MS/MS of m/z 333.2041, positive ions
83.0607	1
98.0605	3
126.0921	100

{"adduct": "[M+H]+", "candidate_formulas": "C16H24N6O2 (+2.3 ppm), C13H28ClF3N4 (+4.1 ppm), C13H28N6O2S (-7.9 ppm); 28 CHNOPSFCl formulas within 10 ppm", "formula": "C16H24N6O2", "fragments": "126.0921 C7H12NO+", "rdbe": "8", "smiles": "CCN1CCOC(CNC(=O)Cc2ccn[nH]2)C1c1nccn1C", "instrument": "Bruker timsTOF Pro 2", "collision_energy": "40 eV", "ccs": "175.7"}
